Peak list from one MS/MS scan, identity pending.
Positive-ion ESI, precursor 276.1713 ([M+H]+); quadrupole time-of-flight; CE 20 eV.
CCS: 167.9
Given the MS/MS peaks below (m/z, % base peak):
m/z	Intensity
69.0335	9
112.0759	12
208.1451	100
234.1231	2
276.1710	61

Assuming [M+H]+, subtracting the adduct gives 276.1713 - 1.0073 = 275.1640 Da for the neutral.
My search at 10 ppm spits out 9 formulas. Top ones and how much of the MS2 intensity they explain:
C8H21N9S -0.1 ppm, 100%
C15H21N3O2 +2.3 ppm, 100%
C10H22ClN7 +5.5 ppm, 100%
Fragment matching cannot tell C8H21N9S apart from C15H21N3O2; the correct formula is C15H21N3O2 (+2.3 ppm, RDBE 7).
Sub-formulas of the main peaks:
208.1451 C11H18N3O+, loss of C4H4O
112.0759 C6H10NO+, loss of C9H12N2O
69.0335 C4H5O+, loss of C11H17N3O
Final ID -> O=C(C1CC1)N1CCC(c2nc(C3CCC3)no2)CC1 | C15H21N3O2
